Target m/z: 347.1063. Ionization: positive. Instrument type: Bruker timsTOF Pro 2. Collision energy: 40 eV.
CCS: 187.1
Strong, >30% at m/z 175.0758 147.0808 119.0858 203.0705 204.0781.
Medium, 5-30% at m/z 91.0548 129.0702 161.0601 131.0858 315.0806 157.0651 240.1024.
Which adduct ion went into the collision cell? [M+H]+. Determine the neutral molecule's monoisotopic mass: 346.0987. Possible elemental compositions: C17H18N2O4S (+0.9 ppm), C19H16F2O4 (-7.6 ppm), C13H24ClFO5S (-7.7 ppm), C12H16ClFN6O3 (+9.8 ppm); 93 CHNOPSFCl formulas within 10 ppm. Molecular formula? C17H18N2O4S. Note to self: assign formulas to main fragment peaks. 204.0781 C12H12O3+, 203.0705 C12H11O3+, 175.0758 C11H11O2+, 147.0808 C10H11O+, 129.0702 C10H9+. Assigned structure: COCCc1nsc(Oc2ccc3c(C(C)C)cc(=O)oc3c2)n1.
